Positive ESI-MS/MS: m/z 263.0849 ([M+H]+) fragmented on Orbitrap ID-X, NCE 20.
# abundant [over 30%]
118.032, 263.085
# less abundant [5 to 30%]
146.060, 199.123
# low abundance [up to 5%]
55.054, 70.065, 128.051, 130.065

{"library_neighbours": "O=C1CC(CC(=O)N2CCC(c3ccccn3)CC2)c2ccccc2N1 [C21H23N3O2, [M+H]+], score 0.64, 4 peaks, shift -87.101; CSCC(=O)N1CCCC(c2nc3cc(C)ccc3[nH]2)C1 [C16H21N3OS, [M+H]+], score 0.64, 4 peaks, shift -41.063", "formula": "C13H14N2O2S", "precursor_ion": "C13H15N2O2S+", "fragments": "118.032 C4H8NOS+", "groups": "sulfonamide, benzene ring, pyridine, pyrrolidine", "smiles": "O=S(=O)(c1ccc2ccccc2n1)N1CCCC1"}
